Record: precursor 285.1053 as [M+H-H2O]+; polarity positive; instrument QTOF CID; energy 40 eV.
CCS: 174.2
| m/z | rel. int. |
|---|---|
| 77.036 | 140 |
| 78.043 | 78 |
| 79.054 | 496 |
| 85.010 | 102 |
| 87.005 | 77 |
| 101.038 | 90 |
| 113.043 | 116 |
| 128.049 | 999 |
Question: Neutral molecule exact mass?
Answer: 302.1089
Question: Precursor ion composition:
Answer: C16H17N2OS+
Question: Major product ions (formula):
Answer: 128.049 C9H6N+, 113.043 C6H9S+, 79.054 C6H7+
Question: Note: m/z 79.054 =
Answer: C6H7+
Question: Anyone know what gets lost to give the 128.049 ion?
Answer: C7H11NOS
Question: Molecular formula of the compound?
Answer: C16H18N2O2S
Question: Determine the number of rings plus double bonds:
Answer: 9
Question: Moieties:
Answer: amide, alcohol, thioether, benzene ring, pyridine
Question: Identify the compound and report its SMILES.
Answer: O=C(NCC1(O)CCSCC1)c1ccc2ccccc2n1
